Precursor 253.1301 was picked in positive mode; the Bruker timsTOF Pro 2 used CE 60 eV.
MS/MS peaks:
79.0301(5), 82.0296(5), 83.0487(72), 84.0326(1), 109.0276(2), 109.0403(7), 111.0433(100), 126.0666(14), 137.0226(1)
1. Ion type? [M+H]+
2. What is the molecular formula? C11H16N4O3
3. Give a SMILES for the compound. COc1cncnc1NC(=O)NCC1CCCO1
4. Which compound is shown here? 1-(5-methoxypyrimidin-4-yl)-3-[(oxolan-2-yl)methyl]urea
